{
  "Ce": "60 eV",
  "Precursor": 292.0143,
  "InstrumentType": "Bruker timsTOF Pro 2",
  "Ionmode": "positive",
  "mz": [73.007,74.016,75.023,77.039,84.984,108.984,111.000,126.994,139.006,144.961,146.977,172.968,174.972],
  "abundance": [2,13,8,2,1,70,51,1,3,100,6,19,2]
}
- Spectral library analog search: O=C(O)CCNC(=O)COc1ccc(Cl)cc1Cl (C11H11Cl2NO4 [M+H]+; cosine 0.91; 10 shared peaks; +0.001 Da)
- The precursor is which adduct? [M+H]+
- If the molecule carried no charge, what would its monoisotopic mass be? 291.0065
- Formula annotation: C11H11Cl2NO4
- Peak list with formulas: 144.961 C6H3Cl2+; 111.000 C6H4Cl+; 108.984 C6H2Cl+
- How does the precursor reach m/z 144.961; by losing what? C5H9NO4
- Substructure-indicative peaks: 77.039 = phenyl
- Translate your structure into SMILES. CC(NC(=O)COc1ccc(Cl)cc1Cl)C(=O)O
- What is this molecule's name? 2-[2-(2,4-dichlorophenoxy)acetamido]propanoic acid
